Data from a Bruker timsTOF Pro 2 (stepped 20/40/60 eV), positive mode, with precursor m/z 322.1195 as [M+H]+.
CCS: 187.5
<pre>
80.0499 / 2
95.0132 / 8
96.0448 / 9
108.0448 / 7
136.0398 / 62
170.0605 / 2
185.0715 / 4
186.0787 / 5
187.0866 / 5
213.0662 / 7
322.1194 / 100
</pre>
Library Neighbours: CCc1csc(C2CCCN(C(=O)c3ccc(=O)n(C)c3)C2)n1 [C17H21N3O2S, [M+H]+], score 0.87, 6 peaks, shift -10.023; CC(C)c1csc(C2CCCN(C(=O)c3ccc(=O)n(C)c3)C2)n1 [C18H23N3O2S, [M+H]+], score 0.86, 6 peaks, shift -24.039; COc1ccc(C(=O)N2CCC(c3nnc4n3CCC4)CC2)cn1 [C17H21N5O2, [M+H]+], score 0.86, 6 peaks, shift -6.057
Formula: C18H15N3O3
Fragments: 213.0662 C12H9N2O2+, 136.0398 C7H6NO2+, 96.0448 C5H6NO+
Smiles: Cn1cc(C(=O)Nc2cccc(Oc3ccncc3)c2)ccc1=O
